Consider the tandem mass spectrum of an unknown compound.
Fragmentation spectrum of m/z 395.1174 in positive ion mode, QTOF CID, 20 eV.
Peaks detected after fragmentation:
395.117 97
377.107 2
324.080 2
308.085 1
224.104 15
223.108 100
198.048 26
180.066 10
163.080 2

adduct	[M+H]+
formula	C19H20ClFN2O4
smiles	O=C(c1coc(C2CCOCC2)n1)N1CCOC(c2ccc(F)c(Cl)c2)C1
